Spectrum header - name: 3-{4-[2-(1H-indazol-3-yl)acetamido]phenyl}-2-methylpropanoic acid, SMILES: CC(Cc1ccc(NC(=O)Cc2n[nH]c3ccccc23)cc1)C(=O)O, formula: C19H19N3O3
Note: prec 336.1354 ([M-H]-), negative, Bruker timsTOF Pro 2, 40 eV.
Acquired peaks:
MAJOR (over 30%): [131.0614 [C8H7N2-]]
MODERATE (5 to 30%): [204.0665 [C11H10NO3-], 160.0766 [C10H10NO-], 157.0407 [C9H5N2O-]]
MINOR (up to 5%): [130.0526, 129.0458 [C8H5N2-], 102.0342 [C7H4N-], 101.0391 [C8H5-]]
Collision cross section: 181.3
